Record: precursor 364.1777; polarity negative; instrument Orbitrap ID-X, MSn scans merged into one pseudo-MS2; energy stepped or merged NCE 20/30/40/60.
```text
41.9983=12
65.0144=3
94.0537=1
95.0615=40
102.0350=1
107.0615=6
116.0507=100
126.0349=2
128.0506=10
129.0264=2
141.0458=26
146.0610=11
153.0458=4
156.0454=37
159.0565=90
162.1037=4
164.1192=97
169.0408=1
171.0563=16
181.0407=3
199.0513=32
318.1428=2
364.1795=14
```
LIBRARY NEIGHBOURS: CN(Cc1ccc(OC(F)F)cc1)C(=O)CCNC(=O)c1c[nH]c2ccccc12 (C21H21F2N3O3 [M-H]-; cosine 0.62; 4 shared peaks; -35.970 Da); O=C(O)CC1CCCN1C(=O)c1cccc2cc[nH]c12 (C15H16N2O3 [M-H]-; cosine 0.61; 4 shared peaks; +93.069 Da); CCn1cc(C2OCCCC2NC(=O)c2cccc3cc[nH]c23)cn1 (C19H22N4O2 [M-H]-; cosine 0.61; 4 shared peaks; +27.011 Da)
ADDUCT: [M-H]-
NEUTRAL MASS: 365.1852
FORMULA: C20H23N5O2
PRECURSOR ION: C20H22N5O2-
FRAGMENTS: 164.1192 C9H14N3-, 159.0565 C9H7N2O-, 116.0507 C8H6N-
SMILES: Cc1cc(C2CCCN(C(=O)Cn3cc(C(N)=O)c4ccccc43)C2)n[nH]1
